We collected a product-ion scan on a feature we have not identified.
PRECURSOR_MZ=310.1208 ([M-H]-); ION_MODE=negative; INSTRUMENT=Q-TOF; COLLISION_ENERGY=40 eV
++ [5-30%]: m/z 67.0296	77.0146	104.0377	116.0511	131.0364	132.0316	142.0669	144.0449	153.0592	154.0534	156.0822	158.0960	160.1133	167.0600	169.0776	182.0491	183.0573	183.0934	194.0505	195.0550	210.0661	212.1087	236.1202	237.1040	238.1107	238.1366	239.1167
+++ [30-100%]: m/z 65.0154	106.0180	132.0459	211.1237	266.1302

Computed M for [M-H]-: 310.1208 + 1.0073 = 311.1281
A 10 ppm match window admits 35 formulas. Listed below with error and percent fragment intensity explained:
C14H18FN3O4 -0.2 ppm, 89%
C15H22NO4P -1.8 ppm, 88%
C8H19FN7O3P +3.1 ppm, 82%
C17H17N3O3 +3.5 ppm, 97%
C12H15F2N7O -8.2 ppm, 81%
C17H17N3O3 was retained as the molecular formula: +3.5 ppm, RDBE 11, best fragment agreement.
Which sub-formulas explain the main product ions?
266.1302 C16H16N3O-, loss of carbon dioxide (CO2)
195.0550 C12H7N2O-, loss of C5H9NO2
132.0459 C8H6NO-, loss of C9H10N2O2
106.0180 C5H2N2O-, loss of C12H14NO2
77.0146 C4HN2-, loss of C13H15NO3
Possible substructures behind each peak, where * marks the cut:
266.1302 *c1cnc(C(=O)N2CCCCCc3ccccc32)cn1
77.0146 *c1cnc(*)cn1
Formula C17H17N3O3 - structure c1nc(C(=O)O)cnc1C(=O)N1CCCCCc2ccccc21.
